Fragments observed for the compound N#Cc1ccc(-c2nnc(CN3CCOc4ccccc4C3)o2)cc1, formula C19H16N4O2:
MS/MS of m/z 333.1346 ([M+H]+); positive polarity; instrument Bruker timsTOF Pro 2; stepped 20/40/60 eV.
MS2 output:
| m/z | rel. int. | ion |
|---|---|---|
| 91.054 | 3 | C7H7+ |
| 105.070 | 13 | C8H9+ |
| 107.049 | 3 | C7H7O+ |
| 133.065 | 8 | C9H9O+ |
| 135.081 | 4 | C9H11O+ |
| 162.093 | 100 | C10H12NO+ |
Collision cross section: 187.4
